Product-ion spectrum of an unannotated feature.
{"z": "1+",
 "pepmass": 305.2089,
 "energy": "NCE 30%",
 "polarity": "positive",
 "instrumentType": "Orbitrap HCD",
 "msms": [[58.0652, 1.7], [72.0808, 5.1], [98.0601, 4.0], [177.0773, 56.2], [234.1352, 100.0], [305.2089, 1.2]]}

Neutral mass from [M+H]+: 305.2089 - 1.0073 = 304.2016 Da.
Of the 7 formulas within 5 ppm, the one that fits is C15H24N6O (+1.5 ppm, RDBE 7).
Candidate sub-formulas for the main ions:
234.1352 C11H16N5O+, loss of pyrrolidine (C4H9N)
177.0773 C8H9N4O+, loss of C7H16N2
98.0601 C5H8NO+, loss of C10H17N5
72.0808 C4H10N+, loss of C11H15N5O
Confirmed: CN1CCN(c2nccc(CNC(=O)N3CCCC3)n2)CC1 (C15H24N6O).
